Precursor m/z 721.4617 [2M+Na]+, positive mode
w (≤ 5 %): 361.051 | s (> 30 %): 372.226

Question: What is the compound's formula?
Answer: C19H31N3O3
Question: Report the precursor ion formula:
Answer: C38H62N6NaO6+
Question: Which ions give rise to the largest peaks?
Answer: 372.226 C19H31N3NaO3+
Question: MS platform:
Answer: Bruker timsTOF Pro 2
Question: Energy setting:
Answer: 20 eV
Question: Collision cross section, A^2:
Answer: 264.9
